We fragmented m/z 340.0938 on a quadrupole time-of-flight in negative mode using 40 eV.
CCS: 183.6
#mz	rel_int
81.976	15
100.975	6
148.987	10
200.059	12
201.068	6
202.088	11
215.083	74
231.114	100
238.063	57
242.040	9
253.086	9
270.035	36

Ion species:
[M-H]-
Neutral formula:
C15H17F2N3O2S
PRECURSOR_FORMULA:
C15H16F2N3O2S-
Propose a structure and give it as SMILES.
C=CCc1cc(CNc2nnc(C(F)F)s2)cc(OC)c1OC
